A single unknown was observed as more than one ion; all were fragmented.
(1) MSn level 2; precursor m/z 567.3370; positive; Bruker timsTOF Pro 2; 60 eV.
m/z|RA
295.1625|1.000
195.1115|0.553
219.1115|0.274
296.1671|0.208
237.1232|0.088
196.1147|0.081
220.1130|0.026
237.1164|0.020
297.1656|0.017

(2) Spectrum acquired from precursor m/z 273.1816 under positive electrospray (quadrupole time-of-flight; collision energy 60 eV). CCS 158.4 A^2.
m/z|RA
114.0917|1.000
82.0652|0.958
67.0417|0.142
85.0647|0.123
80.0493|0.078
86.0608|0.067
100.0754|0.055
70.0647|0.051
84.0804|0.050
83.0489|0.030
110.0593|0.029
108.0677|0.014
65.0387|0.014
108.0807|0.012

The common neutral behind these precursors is 272.1739 from 567.3370 as [2M+Na]+, 272.1743 from 273.1816 as [M+H]+.
Q: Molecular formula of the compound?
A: C13H24N2O4
Q: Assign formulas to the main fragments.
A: from the [2M+Na]+ precursor, 295.1625 C13H24N2NaO4+; 237.1232 C12H17N2O3+; 219.1115 C10H16N2NaO2+; 195.1115 C8H16N2NaO2+
Q: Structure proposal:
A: CNC(=O)C1(COC)CCCN1C(=O)CC(C)(C)O
